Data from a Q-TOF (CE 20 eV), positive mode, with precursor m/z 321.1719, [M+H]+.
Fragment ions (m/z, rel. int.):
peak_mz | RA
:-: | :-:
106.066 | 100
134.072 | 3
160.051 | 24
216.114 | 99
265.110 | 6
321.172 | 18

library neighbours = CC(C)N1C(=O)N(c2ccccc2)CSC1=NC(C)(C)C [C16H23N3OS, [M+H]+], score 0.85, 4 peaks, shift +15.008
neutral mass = 320.1637
candidate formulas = C19H20N4O (+2.8 ppm), C18H25ClN2O (-2.9 ppm), C11H24N6O3S (+4.9 ppm), C16H24N4OS (-7.7 ppm); 29 CHNOPSFCl formulas within 10 ppm
formula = C19H20N4O
fragments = 265.110 C15H13N4O+, 216.114 C12H14N3O+, 160.051 C8H6N3O+, 106.066 C7H8N+
smiles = O=C(CC1CC1)Nc1nc2ccccc2n1CCc1ccccn1
